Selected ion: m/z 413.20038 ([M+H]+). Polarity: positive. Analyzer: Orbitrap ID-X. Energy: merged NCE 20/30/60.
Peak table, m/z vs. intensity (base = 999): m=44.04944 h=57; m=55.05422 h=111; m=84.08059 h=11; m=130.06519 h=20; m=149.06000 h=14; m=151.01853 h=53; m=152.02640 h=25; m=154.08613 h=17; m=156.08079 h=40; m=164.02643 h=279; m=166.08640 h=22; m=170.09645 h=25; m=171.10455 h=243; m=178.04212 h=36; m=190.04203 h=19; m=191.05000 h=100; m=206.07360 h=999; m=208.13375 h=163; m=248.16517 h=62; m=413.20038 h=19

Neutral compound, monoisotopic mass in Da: 412.1918. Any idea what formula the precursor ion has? C24H30ClN2O2+. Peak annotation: 248.16517 C15H22NO2+; 208.13375 C12H18NO2+; 206.07360 C12H13ClN+; 171.10455 C12H13N+; 164.02643 C9H7ClN+; 156.08079 C11H10N+; 55.05422 C4H7+; 44.04944 C2H6N+. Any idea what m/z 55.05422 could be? C4H7+. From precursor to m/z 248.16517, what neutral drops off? C9H8ClN. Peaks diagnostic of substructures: 130.06519 = indolylmethyl (quinolinium). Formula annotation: C24H29ClN2O2. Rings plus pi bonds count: 11. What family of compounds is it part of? Organoheterocyclic compounds > Indoles and derivatives > Indoles. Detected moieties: secondary amine; benzene ring; indole; aryl chloride. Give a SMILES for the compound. CC(C)(Cc1c[nH]c2ccc(Cl)cc12)NCCOc1ccccc1OCC1CC1.
